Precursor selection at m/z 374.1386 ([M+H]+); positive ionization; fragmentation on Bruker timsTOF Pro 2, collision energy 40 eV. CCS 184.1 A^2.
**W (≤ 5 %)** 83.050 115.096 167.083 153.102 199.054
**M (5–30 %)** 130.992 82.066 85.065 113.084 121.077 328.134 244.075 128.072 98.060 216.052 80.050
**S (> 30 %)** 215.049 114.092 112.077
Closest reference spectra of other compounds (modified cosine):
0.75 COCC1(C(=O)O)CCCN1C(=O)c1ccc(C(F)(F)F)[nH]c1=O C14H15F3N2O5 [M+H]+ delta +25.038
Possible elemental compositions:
C15H23N3O6S (+1.5 ppm), C19H15N7O2 (+7.0 ppm), C12H19N7O7 (-8.8 ppm); 94 CHNOPSFCl formulas within 10 ppm
Provide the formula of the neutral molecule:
C15H23N3O6S
Main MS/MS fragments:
328.134 C14H22N3O4S+; 215.049 C8H11N2O3S+; 130.992 C3H3N2O2S+; 121.077 C7H9N2+; 114.092 C6H12NO+; 112.077 C6H10NO+; 85.065 C5H9O+; 82.066 C5H8N+
Note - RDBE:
6
Resolved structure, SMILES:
COCC1(C(=O)O)CCCN1S(=O)(=O)c1cnn(C2CCOCC2)c1
Annotated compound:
2-(methoxymethyl)-1-{[1-(oxan-4-yl)-1H-pyrazol-4-yl]sulfonyl}pyrrolidine-2-carboxylic acid
